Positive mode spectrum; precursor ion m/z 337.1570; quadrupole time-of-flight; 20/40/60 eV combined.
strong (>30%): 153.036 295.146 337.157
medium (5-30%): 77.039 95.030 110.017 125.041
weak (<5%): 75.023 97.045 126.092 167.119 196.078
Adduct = [M+H]+
Formula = C17H21FN2O4
Smiles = COc1cccc(C(=O)N2CCC3OCCN(C(C)=O)C3C2)c1F
Name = 1-[6-(2-fluoro-3-methoxybenzoyl)-octahydro-2H-pyrido[4,3-b][1,4]oxazin-4-yl]ethan-1-one
